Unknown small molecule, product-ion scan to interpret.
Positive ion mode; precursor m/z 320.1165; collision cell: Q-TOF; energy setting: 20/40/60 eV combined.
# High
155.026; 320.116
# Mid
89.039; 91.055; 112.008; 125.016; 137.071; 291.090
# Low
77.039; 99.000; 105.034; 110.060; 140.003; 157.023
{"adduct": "[M+H]+", "neutral_mass": "319.1088", "precursor_ion": "C16H19ClN3O2+", "fragments": "291.090 C15H16ClN2O2+; 155.026 C8H8ClO+; 137.071 C7H9N2O+; 125.016 C7H6Cl+; 91.055 C7H7+", "diagnostic_ions": "125.016 = chlorobenzyl, 91.055 = benzyl/tropylium", "formula": "C16H18ClN3O2", "rdbe": "9", "groups": "methoxy, secondary amine, benzene ring, pyrimidine, aryl chloride", "smiles": "COc1ccc(Cl)c(Cn2cnc3c(c2=O)CCNCC3)c1"}
